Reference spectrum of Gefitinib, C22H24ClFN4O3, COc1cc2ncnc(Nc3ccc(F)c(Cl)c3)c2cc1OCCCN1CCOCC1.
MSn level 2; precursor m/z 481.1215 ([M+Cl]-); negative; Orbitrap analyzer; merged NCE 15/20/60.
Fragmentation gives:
[peak 445.1428 I=1000 <C22H23ClFN4O3->, peak 302.0123 I=594, peak 274.0178 I=212, peak 316.0278 I=197, peak 317.0361 I=135, peak 288.0333 I=58, peak 481.1212 I=26]
